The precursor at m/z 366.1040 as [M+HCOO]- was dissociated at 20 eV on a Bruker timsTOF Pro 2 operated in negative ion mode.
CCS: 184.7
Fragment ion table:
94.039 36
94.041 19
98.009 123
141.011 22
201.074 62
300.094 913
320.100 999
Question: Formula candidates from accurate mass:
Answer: C14H16FN5OS (-0.5 ppm), C12H19NO9 (-0.6 ppm), C9H16F5N5S (+3.5 ppm), C15H25Cl2NS (-8.3 ppm), C16H14F3N3O (-9.7 ppm); 51 CHNOPSFCl formulas within 10 ppm
Question: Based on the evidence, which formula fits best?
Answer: C14H16FN5OS
Question: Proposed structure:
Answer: O=C(NCC1CC(F)CN1c1cccnn1)Nc1ccsc1
